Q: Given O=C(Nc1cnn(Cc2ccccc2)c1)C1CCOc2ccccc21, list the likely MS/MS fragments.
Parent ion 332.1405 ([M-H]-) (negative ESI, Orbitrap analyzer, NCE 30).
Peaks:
332.139/11 "C20H18N3O2-"|172.087/7|159.044/78|133.065/100 "C9H9O-"|81.033/30 "C3H3N3-"
